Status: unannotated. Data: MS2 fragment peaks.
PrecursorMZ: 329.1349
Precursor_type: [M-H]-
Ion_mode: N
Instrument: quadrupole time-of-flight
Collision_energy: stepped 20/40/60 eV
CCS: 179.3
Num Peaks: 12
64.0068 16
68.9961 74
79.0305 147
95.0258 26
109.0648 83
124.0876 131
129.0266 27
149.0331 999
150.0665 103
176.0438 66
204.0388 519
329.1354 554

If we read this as [M-H]-, the neutral should be 329.1349 + 1.0073 = 330.1422 Da.
Got 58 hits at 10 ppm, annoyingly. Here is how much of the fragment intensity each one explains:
C14H22N2O7 -1.6 ppm, 95%
C13H17F3N6O +1.8 ppm, 100%
C11H22N8S2 +3.9 ppm, 95%
C15H18N6O3 -5.6 ppm, 95%
C10H18N8O5 +6.5 ppm, 97%
Anyone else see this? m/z 68.9961 fits CF3- from C13H17F3N6O but nothing from C10H18N8O5.
Given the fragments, C13H17F3N6O is the most plausible formula (+1.8 ppm; RDBE 7).
Main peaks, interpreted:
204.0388 C7H5F3N3O-, loss of C6H11N3
176.0438 C6H5F3N3-, loss of C7H11N3O
150.0665 C7H8N3O-, loss of C6H8F3N3
149.0331 C5H4F3N2-, loss of C8H12N4O
124.0876 C6H10N3-, loss of C7H6F3N3O
79.0305 C4H3N2-, loss of C9H13F3N4O
68.9961 CF3-, loss of C12H16N6O
Likely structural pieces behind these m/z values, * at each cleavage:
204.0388 *C(=O)NCc1cc(C(F)(F)F)nn1C
176.0438 *NCc1cc(C(F)(F)F)nn1C
150.0665 *C(=O)Nc1cn(C)nc1CC
149.0331 *c1cc(C(F)(F)F)nn1C
Compound: CCc1nn(C)cc1NC(=O)NCc1cc(C(F)(F)F)nn1C; Formula: C13H17F3N6O
